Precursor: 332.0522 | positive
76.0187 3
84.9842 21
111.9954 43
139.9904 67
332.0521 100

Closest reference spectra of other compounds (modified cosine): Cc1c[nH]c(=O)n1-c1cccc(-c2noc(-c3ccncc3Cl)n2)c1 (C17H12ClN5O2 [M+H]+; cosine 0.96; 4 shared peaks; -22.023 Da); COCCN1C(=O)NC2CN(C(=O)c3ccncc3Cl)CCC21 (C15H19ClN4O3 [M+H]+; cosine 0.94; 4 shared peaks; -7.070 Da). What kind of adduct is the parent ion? [M+H]+. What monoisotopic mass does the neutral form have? 331.0448. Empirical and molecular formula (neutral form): C12H9ClF3N5O. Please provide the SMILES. O=C(c1ccncc1Cl)N1CCn2c(nnc2C(F)(F)F)C1. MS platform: Bruker timsTOF Pro 2. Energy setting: stepped 20/40/60 eV. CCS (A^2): 188.4.
